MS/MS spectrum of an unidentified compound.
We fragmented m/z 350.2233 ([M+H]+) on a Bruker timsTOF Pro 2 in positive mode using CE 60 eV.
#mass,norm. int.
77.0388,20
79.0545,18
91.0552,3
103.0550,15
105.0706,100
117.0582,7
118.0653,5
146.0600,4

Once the [M+H]+ adduct is accounted for, M = 350.2233 - 1.0073 = 349.2160 Da.
Formula: C22H27N3O, +1.7 ppm, RDBE 11 (one of 20 candidates at 10 ppm).
My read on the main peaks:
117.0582 C8H7N+, loss of C14H21N2O
105.0706 C8H9+, loss of C14H19N3O
103.0550 C8H7+, loss of C14H21N3O
79.0545 C6H7+, loss of C16H21N3O
77.0388 C6H5+, loss of C16H23N3O; phenyl
Suggested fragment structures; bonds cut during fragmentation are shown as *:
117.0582 *c1cccnc1C1CC1
105.0706 *Cc1ccccc1C
103.0550 *Cc1ccccc1C
79.0545 *c1ccccc1*
Formula C22H27N3O - structure C1CN(Cc2ccccc2C)CCC1NC(=O)c1cccnc1C1CC1.
